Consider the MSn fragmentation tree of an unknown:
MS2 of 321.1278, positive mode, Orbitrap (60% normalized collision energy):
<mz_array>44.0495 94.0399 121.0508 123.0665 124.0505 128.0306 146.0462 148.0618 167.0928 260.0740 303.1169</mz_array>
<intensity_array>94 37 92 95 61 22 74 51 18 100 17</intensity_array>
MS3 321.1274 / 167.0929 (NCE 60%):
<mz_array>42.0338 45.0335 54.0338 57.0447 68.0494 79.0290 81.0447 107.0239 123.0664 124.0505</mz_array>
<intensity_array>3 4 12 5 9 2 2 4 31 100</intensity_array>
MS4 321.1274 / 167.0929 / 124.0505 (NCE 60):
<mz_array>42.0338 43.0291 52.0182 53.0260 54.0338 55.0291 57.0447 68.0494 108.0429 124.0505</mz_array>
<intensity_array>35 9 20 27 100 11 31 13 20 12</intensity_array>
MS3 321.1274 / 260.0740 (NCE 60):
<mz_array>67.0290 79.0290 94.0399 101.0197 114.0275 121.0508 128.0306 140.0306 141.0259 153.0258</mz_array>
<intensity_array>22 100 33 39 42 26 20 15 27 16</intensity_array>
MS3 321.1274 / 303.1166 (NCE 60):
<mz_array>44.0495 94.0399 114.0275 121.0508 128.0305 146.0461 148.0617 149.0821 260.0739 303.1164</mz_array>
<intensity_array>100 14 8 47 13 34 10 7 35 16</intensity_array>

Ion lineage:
C14H15F2N6O+, minus C2H7NO gives C12H8F2N5+
C14H15F2N6O+, minus H2O gives C14H13F2N6+
Adduct: [M+H]+
Formula: C14H14F2N6O
Name: 2-((6-((3,4-difluorophenyl)amino)-1-methyl-1H-pyrazolo[3,4-d]pyrimidin-4-yl)amino)ethanol
Smiles: Cn1ncc2c(NCCO)nc(Nc3ccc(F)c(F)c3)nc21
